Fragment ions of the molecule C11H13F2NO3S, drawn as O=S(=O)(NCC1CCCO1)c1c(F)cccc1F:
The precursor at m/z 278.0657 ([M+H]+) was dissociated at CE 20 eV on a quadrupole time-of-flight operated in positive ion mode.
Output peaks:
over 30%: m/z 85.0652, 176.9819, 194.0084, 206.0085
5 to 30%: m/z 67.0550, 164.0383, 260.0563, 278.0659
Collision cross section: 151.9
